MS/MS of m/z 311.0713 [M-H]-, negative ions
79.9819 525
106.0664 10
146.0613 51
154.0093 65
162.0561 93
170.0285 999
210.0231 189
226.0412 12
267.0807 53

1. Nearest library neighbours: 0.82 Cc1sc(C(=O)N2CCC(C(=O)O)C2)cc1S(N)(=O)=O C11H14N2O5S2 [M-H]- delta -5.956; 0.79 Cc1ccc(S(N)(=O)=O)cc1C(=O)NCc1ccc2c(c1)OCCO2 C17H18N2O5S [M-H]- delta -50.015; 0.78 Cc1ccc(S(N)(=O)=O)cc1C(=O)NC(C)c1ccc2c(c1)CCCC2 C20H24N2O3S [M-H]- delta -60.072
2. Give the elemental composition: C13H16N2O5S
3. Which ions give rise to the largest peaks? 267.0807 C12H15N2O3S-; 210.0231 C9H8NO3S-; 170.0285 C7H8NO2S-; 154.0093 C7H6O2S-; 146.0613 C9H8NO-; 79.9819 H2NO2S-
4. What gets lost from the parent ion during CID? CO2 (carbon dioxide) to 267.0807
5. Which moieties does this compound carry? carboxylic acid; amide; sulfonamide; benzene ring; pyrrolidine
6. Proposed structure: Cc1cc(C(=O)N2CCC(C(=O)O)C2)ccc1S(N)(=O)=O
7. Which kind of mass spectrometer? Bruker timsTOF Pro 2
8. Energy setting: 40 eV
9. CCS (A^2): 168.7
